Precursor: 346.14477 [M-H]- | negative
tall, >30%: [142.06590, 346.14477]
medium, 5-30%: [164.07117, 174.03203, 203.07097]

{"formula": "C22H21NO3", "groups": "amide; ketone; benzene ring", "smiles": "CCOc1ccc(C(=O)CCC(=O)Nc2cccc3ccccc23)cc1", "name": "4-(4-ethoxyphenyl)-N-(1-naphthyl)-4-oxobutanamide", "instrument": "Orbitrap ID-X", "collision_energy": "NCE 20"}
